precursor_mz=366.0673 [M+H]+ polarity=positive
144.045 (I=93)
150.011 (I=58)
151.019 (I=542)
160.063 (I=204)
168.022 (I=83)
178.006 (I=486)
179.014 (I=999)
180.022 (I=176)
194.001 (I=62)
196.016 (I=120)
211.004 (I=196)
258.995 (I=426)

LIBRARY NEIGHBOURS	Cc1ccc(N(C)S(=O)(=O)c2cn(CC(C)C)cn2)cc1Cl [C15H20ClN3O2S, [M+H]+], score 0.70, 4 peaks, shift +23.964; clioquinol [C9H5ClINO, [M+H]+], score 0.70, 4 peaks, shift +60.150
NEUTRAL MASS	365.0601
CANDIDATE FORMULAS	C16H16ClN3O3S (-0.2 ppm), C14H18ClFNO5P (+1.4 ppm), C12H20ClF3NO2PS (+2.0 ppm), C9H13ClFN9O2S (+4.0 ppm), C13H23Cl2F2NS2 (-4.6 ppm); 66 CHNOPSFCl formulas within 5 ppm
FORMULA	C16H16ClN3O3S
FRAGMENTS	258.995 C9H8ClN2O3S+, 180.022 C9H7ClNO+, 178.006 C9H5ClNO+, 150.011 C8H5ClN+, 144.045 C9H6NO+
CLASS	Organoheterocyclic compounds > Diazanaphthalenes > Benzodiazines
SMILES	Cc1ccccc1N1C(=O)c2cc(S(N)(=O)=O)c(Cl)cc2NC1C
NAME	BIDD:GT0410
INSTRUMENT	Orbitrap ID-X
COLLISION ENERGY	NCE 60%
